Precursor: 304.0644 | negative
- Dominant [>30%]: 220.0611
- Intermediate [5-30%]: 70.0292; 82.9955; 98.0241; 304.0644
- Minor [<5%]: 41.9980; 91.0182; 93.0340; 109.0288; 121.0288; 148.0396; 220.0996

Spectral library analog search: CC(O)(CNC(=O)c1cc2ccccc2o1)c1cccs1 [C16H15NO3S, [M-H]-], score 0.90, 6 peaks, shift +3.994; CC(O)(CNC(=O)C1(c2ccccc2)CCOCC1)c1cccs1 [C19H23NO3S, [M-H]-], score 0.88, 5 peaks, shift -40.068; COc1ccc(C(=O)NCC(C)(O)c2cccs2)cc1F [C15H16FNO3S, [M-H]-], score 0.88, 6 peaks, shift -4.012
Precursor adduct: [M-H]-
Give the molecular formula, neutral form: C15H15NO4S
Note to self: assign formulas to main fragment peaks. 220.0611 C11H10NO4-, 82.9955 C4H3S-, 70.0292 C3H4NO-
Enter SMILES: CC(O)(CNC(=O)c1ccc2c(c1)OCO2)c1cccs1
Instrument: Orbitrap ID-X
Collision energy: stepped or merged NCE 15/20/60
